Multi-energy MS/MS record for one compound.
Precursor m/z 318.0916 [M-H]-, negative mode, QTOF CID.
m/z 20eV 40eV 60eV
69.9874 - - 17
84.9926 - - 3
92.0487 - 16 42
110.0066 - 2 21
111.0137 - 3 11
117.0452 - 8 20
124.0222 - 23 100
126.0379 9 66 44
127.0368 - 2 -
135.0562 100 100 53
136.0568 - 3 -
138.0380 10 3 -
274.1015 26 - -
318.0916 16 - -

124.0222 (C6H6NS-) becomes the base peak at high energy, while 135.0562 (C7H7N2O-) holds that role at low energy.
Fragments	274.1015 C14H16N3OS-, 135.0562 C7H7N2O-, 126.0379 C6H8NS-, 124.0222 C6H6NS-, 117.0452 C7H5N2-, 110.0066 C5H4NS-, 92.0487 C6H6N-
Formula	C15H17N3O3S
Smiles	CCc1cnc(CCNC(=O)c2ccc(C(=O)O)c(C)n2)s1
